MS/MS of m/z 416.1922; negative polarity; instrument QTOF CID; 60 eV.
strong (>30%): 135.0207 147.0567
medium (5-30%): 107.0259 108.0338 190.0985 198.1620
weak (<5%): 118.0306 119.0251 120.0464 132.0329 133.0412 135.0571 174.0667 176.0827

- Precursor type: [M-H]-
- Computed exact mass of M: 417.1988
- Best-matching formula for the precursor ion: C18H25F3N5O3-
- Major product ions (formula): 198.1620 C10H20N3O-; 190.0985 C10H12N3O-; 176.0827 C9H10N3O-; 147.0567 C8H7N2O-; 119.0251 C6H3N2O-
- Looking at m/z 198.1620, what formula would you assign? C10H20N3O-
- Single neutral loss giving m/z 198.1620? C8H5F3N2O2
- Give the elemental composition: C18H26F3N5O3
- Note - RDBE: 7
- Substructures: amide, tertiary amine, urea, pyridine, piperazine, trifluoromethyl
- Can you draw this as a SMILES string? CCC(C)NC(=O)CN1CCN(C(=O)Nc2ccc(OCC(F)(F)F)nc2)CC1
